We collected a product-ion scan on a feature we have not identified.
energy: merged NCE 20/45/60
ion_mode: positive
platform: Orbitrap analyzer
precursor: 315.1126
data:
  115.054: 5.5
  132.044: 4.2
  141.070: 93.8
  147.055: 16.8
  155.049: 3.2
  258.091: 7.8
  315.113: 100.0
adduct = [M+H]+
formula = C20H14N2O2
smiles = O=C(Cn1cnc2ccccc2c1=O)c1ccc2ccccc2c1
name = 3-[2-(2-naphthyl)-2-oxoethyl]-4(3H)-quinazolinone
